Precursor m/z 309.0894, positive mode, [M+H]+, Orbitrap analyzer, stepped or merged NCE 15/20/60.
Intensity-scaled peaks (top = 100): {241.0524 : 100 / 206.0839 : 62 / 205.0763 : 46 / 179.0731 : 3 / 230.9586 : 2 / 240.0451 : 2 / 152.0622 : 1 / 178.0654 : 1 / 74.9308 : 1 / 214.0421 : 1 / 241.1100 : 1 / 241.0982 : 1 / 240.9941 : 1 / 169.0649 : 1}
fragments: 241.0524 C14H10ClN2+; 206.0839 C14H10N2+; 205.0763 C14H9N2+
formula: C17H13ClN4
rdbe: 13
class: Benzimidazoles
smiles: Clc1cccc(C(c2ccc3nc[nH]c3c2)n2ccnc2)c1
name: Liarozole
